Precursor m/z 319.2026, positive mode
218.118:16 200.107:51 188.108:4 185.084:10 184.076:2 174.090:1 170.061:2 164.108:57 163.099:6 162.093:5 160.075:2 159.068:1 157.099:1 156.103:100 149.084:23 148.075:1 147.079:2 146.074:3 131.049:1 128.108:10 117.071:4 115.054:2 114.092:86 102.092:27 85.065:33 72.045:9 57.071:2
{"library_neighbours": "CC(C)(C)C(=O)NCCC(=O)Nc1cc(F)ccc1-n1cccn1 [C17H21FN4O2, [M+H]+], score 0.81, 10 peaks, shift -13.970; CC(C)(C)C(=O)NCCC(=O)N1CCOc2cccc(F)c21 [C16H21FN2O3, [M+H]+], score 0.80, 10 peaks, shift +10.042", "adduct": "[M+H]+", "candidate_formulas": "C16H31O4P (-2.1 ppm), C18H26N2O3 (+3.1 ppm), C13H27ClN6O (+5.8 ppm), C18H29ClF2 (+8.6 ppm); 18 CHNOPSFCl formulas within 10 ppm", "formula": "C18H26N2O3", "smiles": "COc1ccc2c(c1NC(=O)CCNC(=O)C(C)(C)C)CCC2", "instrument": "Bruker timsTOF Pro 2", "collision_energy": "40 eV", "ccs": "181.7"}
